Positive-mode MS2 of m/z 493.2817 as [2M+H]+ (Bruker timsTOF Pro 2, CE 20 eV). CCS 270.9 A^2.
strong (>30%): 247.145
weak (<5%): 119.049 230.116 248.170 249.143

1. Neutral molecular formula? C14H18N2O2
2. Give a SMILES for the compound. NC1CCN(C(=O)C2Cc3ccccc3O2)CC1
3. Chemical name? 1-(2,3-dihydro-1-benzofuran-2-carbonyl)piperidin-4-amine
